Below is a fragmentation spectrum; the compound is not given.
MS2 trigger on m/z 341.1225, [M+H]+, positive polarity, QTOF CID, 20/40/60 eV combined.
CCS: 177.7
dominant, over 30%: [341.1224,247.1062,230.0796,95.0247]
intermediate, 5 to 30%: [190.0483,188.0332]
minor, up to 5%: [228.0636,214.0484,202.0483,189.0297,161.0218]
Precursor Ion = C15H16F3N4O2+
Formula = C15H15F3N4O2
Groups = amide; aniline nitrogen; benzene ring; pyrrolidine; pyrazole; trifluoromethyl
Name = N-{1-[3-(trifluoromethoxy)phenyl]pyrrolidin-3-yl}-1H-pyrazole-4-carboxamide
Smiles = O=C(NC1CCN(c2cccc(OC(F)(F)F)c2)C1)c1cn[nH]c1
